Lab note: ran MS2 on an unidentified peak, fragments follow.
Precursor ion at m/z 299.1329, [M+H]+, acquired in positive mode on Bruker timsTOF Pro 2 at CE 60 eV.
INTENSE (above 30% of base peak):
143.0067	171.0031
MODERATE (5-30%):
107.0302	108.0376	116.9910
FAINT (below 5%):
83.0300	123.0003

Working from [M+H]+: M = 299.1329 - 1.0073 = 298.1256 Da.
Formula: C15H20ClFN2O, +2.7 ppm, RDBE 6 (one of 31 candidates at 10 ppm).
MS2 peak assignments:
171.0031 C8H5ClFO+, loss of C7H16N2
143.0067 C7H5ClF+, loss of C8H16N2O
108.0376 C7H5F+, loss of C8H16ClN2O
107.0302 C7H4F+, loss of C8H17ClN2O
Conclusion: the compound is c1(C)cc(C(=O)N2CCC(CNC)CC2)c(Cl)cc1F, formula C15H20ClFN2O.
